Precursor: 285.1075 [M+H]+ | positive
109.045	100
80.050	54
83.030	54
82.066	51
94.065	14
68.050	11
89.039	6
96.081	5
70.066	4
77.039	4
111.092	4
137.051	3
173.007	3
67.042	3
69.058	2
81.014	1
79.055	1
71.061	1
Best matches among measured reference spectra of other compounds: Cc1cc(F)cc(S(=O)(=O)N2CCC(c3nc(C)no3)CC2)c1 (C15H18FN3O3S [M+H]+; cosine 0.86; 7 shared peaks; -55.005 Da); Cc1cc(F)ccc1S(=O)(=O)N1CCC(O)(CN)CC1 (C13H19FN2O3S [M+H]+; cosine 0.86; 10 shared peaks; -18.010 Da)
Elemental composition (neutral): C13H17FN2O2S
Assign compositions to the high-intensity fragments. 111.092 C6H11N2+, 109.045 C7H6F+, 96.081 C6H10N+, 94.065 C6H8N+, 82.066 C5H8N+, 80.050 C5H6N+, 70.066 C4H8N+, 68.050 C4H6N+
Annotation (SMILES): Cc1cccc(F)c1S(=O)(=O)N1CCC2CNCC21
Structure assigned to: (3aS,6aS)-1-(2-fluoro-6-methylbenzenesulfonyl)-octahydropyrrolo[2,3-c]pyrrole
Instrument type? Bruker timsTOF Pro 2
Energy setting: 60 eV
Collision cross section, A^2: 161.5
